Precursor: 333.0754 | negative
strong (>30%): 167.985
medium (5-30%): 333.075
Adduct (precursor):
[M-H]-
Possible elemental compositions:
C11H13F3N6OS (+0.9 ppm), C9H16ClN8O2P (+1.3 ppm), C12H15F5O5 (-3.9 ppm), C16H13ClF2N4 (+9.0 ppm); 97 CHNOPSFCl formulas within 10 ppm
What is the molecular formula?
C11H13F3N6OS
The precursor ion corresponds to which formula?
C11H12F3N6OS-
Can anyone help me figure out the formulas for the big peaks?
167.985 C3HF3N3S-
Enter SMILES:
CC(C)Cn1cc(NC(=O)Nc2nnc(C(F)(F)F)s2)cn1
MS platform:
Bruker timsTOF Pro 2
CE:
20 eV
CCS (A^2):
176.0
